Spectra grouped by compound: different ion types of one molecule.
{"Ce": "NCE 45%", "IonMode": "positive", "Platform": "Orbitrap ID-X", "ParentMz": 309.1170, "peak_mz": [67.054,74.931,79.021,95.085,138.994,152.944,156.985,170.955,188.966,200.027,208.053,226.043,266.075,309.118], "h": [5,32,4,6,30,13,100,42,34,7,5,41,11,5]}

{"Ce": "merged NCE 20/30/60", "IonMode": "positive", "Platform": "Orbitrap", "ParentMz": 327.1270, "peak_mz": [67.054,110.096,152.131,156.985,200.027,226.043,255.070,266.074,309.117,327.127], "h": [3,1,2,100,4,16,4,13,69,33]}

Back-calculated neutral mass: 326.1203 from 309.1170 as [M+H-H2O]+; 326.1197 from 327.1270 as [M+H]+.
Question: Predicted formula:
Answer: C16H20ClFN2O2
Question: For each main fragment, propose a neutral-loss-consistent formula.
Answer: from the [M+H-H2O]+ precursor, 266.075 C14H14ClFNO+, 226.043 C11H10ClFNO+, 200.027 C9H8ClFNO+, 156.985 C7H3ClFO+, 95.085 C7H11+
Question: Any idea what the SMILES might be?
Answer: O=C(c1c(F)cccc1Cl)N1CCN(CC(O)C2CC2)CC1
